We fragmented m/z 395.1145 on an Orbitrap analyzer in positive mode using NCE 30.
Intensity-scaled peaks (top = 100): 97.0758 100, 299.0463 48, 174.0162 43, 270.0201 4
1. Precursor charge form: [M+H]+
2. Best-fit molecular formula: C18H17F3N4OS
3. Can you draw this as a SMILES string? Cc1cc(C)n(C(CNC(=O)c2ccc(C(F)(F)F)nc2)c2ccsc2)n1
